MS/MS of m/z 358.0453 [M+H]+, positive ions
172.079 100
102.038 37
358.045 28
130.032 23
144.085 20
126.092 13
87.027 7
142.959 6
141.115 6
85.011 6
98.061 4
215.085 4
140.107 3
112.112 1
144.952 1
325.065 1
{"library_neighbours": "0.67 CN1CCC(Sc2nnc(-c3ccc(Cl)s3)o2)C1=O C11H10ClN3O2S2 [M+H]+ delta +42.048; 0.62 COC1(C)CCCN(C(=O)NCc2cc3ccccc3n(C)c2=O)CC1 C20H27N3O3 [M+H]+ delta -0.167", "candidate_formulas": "C14H16ClN3O2S2 (+2.2 ppm), C12H4FN9O4 (+2.8 ppm), C9H17Cl2N7S2 (+4.6 ppm), C10H13ClF5NO5 (-6.2 ppm), C10H3F4N9O2 (+9.6 ppm); 137 CHNOPSFCl formulas within 10 ppm", "formula": "C14H16ClN3O2S2", "precursor_ion": "C14H17ClN3O2S2+", "fragments": "172.079 C8H14NOS+; 144.085 C7H14NS+; 141.115 C8H15NO+; 130.032 C5H8NOS+; 126.092 C7H12NO+; 102.038 C4H8NS+; 87.027 C4H7S+; 85.011 C4H5S+", "smiles": "CC(C)N1CCCC(Sc2nnc(-c3ccc(Cl)s3)o2)C1=O", "instrument": "Bruker timsTOF Pro 2", "collision_energy": "20/40/60 eV combined", "ccs": "181.8"}
